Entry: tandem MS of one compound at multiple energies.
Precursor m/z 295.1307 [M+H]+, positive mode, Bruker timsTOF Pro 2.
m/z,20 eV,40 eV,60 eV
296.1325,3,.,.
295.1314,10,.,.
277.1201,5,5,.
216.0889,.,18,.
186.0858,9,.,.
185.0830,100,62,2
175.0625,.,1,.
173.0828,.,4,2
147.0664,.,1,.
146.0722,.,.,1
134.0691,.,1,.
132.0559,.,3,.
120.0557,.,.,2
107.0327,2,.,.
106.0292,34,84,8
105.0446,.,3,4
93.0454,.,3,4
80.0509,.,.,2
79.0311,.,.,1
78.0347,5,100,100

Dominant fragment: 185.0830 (C10H9N4+) at low energy, 78.0347 (C5H4N+) at high energy.
{"formula": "C15H14N6O", "smiles": "Cc1ccc(-n2nc(C)cc2NC(=O)c2cccnc2)nn1", "name": "N-[3-methyl-1-(6-methylpyridazin-3-yl)-1H-pyrazol-5-yl]pyridine-3-carboxamide"}
